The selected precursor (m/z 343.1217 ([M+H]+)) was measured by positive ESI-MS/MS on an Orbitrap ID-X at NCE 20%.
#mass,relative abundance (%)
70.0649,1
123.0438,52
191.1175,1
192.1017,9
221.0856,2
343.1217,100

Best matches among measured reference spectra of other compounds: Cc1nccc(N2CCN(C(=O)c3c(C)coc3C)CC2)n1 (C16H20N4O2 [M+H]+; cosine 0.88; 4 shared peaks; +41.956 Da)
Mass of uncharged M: 342.1150
Empirical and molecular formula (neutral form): C17H18N4O2S
Major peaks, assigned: 192.1017 C11H14NO2+; 123.0438 C7H7O2+
Identify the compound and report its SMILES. s1ccc2ncnc(N3CCN(C(=O)c4cc(C)oc4C)CC3)c12
